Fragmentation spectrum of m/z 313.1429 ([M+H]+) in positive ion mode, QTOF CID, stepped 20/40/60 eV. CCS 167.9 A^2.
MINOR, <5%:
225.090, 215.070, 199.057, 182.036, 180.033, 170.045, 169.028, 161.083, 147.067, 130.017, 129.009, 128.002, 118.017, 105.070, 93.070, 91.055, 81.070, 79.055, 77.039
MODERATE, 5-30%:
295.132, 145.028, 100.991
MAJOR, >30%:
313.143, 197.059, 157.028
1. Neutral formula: C14H21ClN4O2
2. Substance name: 3-[1-(6-amino-5-chloropyrimidin-4-yl)pyrrolidin-2-yl]-4-methyloxan-4-ol
3. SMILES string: CC1(O)CCOCC1C1CCCN1c1ncnc(N)c1Cl
